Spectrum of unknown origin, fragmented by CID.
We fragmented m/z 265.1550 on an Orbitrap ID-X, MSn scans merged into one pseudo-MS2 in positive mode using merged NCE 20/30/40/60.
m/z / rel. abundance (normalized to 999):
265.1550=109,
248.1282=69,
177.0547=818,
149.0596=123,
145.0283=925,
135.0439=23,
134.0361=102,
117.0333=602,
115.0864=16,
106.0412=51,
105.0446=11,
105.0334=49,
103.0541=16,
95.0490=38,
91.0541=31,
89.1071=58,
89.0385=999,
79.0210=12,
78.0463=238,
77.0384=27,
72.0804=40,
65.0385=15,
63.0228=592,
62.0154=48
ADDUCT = [M+H]+
NEUTRAL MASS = 264.1474
PRECURSOR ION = C14H21N2O3+
FRAGMENTS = 177.0547 C10H9O3+, 145.0283 C9H5O2+, 117.0333 C8H5O+, 89.0385 C7H5+, 63.0228 C5H3+
DIAGNOSTIC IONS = 177.0547 = feruloyl acylium
FORMULA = C14H20N2O3
RDBE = 6
CLASS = Phenylpropanoids and polyketides / Cinnamic acids and derivatives
NP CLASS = Alkaloids; Ornithine alkaloids; Polyamines
GROUPS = amide; phenol; methoxy; primary amine; benzene ring
SMILES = COc1cc(C=CC(=O)NCCCCN)ccc1O
NAME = Feruloylputrescine
